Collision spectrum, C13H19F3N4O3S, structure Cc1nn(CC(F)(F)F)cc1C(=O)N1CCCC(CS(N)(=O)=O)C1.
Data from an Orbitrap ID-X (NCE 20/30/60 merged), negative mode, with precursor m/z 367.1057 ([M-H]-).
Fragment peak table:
41.998 (3)(CNO-) 61.970 (29)(NOS-) 61.988 (26) 63.962 (14)(O2S-) 64.970 (4)(HO2S-) 78.973 (11)(HNO2S-) 79.981 (59)(H2NO2S-) 82.960 (3) 103.981 (4)(C2H2NO2S-) 160.051 (3) 191.119 (3)(C11H15N2O-) 202.098 (2)(C11H12N3O-) 205.065 (3)(C7H13N2O3S-) 243.125 (17) 276.077 (13) 304.084 (22) 307.087 (3)(C13H15N4O3S-) 327.093 (100)(C13H16FN4O3S-) 347.099 (38)(C13H17F2N4O3S-) 367.106 (20)(C13H18F3N4O3S-)
